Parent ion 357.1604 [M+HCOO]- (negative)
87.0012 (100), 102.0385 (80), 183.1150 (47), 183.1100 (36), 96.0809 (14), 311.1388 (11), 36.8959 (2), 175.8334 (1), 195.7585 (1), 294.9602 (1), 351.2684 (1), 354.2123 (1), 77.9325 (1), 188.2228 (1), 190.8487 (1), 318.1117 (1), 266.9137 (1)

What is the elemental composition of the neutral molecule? C14H24N4O2S
What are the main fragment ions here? 183.1150 C9H15N2O2-, 96.0809 C6H10N-, 87.0012 C2H3N2S-
Propose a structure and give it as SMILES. CC(C)c1nnc(CNC(=O)NC(C)C2CCOCC2)s1
Proper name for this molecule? 1-[1-(oxan-4-yl)ethyl]-3-{[5-(propan-2-yl)-1,3,4-thiadiazol-2-yl]methyl}urea
Which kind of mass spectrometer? Bruker timsTOF Pro 2
CE: 40 eV
CCS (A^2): 191.1
